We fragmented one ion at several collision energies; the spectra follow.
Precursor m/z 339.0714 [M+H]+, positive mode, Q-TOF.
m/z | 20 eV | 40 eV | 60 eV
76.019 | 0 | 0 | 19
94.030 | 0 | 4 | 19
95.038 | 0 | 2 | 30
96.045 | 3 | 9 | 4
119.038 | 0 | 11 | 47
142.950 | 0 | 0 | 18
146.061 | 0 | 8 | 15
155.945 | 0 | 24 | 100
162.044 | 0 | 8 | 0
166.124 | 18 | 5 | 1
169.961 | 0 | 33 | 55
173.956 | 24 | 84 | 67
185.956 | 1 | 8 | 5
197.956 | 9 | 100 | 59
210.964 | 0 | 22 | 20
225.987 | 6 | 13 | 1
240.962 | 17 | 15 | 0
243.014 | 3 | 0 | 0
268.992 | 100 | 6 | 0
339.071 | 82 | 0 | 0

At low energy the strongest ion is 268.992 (C10H10BrN2O2+), but at high energy 155.945 (C5H3BrN+) outgrows it.
- Which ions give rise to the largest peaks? 268.992 C10H10BrN2O2+, 240.962 C8H6BrN2O2+, 225.987 C9H9BrNO+, 210.964 C8H6BrNO+, 197.956 C7H5BrNO+, 173.956 C5H5BrNO+, 169.961 C6H5BrN+, 166.124 C10H16NO+
- What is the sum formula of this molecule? C15H19BrN2O2
- Identify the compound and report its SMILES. CC(C(=O)N1CCC(Oc2cncc(Br)c2)C1)C1CC1
